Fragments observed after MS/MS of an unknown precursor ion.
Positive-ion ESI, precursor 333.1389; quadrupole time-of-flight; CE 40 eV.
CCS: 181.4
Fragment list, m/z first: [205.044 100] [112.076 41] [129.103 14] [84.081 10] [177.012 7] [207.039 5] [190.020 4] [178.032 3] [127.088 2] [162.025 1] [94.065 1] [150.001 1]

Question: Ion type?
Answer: [M+H]+
Question: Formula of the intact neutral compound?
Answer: C16H20N4O2S
Question: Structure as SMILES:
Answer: CCc1ccc2nc(NC(=O)N3CCC(C(N)=O)CC3)sc2c1
